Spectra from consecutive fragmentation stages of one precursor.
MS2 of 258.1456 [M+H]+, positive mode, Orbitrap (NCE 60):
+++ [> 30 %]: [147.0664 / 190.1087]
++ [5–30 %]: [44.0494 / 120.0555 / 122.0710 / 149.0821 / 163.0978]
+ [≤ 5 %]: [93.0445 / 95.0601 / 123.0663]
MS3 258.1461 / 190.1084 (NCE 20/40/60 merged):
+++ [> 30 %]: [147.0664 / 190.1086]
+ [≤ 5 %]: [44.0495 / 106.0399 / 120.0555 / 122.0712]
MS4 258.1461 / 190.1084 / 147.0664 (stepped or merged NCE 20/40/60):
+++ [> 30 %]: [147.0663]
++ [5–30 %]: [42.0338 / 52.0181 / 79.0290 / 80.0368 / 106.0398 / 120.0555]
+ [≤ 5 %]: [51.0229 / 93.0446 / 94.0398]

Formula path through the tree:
C12H16N7+, minus C3H4N2 gives C9H12N5+, minus C2H5N gives C7H7N4+
FORMULA: C12H15N7
SMILES: Cc1nc(NCCn2cccn2)c2cnn(C)c2n1
